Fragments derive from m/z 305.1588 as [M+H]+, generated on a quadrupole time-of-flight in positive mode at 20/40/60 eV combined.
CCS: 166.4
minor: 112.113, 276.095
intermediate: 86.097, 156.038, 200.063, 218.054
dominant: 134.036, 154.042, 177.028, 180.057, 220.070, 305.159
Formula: C13H19F3N4O
Structural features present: amide, tertiary amine, piperidine, pyrazole, trifluoromethyl
Predicted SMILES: Cn1ncc(C(=O)NCCN2CCCCC2)c1C(F)(F)F
